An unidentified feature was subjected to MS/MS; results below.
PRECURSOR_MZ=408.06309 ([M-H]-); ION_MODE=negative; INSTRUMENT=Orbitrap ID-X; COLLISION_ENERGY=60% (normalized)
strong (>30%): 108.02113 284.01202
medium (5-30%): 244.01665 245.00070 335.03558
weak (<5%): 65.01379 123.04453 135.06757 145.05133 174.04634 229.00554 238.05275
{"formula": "C22H16ClNO5", "smiles": "COc1ccc(OCC(=O)Nc2ccc3c(=O)c4cccc(Cl)c4oc3c2)cc1"}
